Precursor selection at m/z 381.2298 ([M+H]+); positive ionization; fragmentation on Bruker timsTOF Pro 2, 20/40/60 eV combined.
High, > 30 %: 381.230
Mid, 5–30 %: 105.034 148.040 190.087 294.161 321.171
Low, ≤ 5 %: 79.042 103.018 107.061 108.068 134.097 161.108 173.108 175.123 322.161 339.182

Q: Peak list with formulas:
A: 321.171 C19H21N4O+, 294.161 C18H20N3O+, 190.087 C11H12NO2+, 148.040 C8H6NO2+, 105.034 C7H5O+
Q: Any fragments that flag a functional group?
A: 105.034 = benzoyl
Q: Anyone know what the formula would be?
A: C22H28N4O2
Q: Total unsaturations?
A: 11
Q: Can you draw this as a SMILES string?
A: CC(C)NC(=O)c1ccc(C(=O)NCC2CCN(c3ccncc3)CC2)cc1
